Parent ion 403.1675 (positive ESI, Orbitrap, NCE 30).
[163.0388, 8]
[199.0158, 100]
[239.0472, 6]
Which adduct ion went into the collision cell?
[M+H]+
Possible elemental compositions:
C14H29ClFN4O4P (+0.8 ppm), C23H27ClO4 (+1.1 ppm), C12H25F3N8S2 (+1.6 ppm), C19H28F2N2OS2 (-2.2 ppm), C13H25ClF6N4O (-4.7 ppm); 69 CHNOPSFCl formulas within 5 ppm
Provide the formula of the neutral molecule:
C23H27ClO4
Which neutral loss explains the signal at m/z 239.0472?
C11H16O
Functional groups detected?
ketone; aldehyde; phenol; benzene ring; aryl chloride
Molecular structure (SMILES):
CC(C=CC1(C)C(C)C=CC(=O)C1C)=CCc1c(O)c(Cl)c(C)c(C=O)c1O
What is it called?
Ilicicolin E
Documented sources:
Neonectria ditissima
